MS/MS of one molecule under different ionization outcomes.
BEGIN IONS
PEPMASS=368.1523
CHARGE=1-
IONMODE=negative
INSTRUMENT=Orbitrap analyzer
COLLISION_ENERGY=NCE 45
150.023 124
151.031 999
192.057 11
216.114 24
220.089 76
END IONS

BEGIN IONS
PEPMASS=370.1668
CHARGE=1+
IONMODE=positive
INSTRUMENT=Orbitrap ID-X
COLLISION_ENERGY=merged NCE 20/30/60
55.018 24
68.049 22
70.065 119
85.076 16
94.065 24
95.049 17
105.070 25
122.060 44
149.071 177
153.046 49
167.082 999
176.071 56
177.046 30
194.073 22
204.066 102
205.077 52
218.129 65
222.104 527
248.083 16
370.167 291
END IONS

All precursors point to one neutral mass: 369.1596 from 368.1523 as [M-H]-, 369.1595 from 370.1668 as [M+H]+.
formula: C19H20FN5O2
fragments: from the [M-H]- precursor, 220.089 C11H11FN3O-; 151.031 C7H4FN2O-
smiles: O=C(c1n[nH]c2c1CCCC2)N1CCC(Nc2nc3c(F)cccc3o2)C1
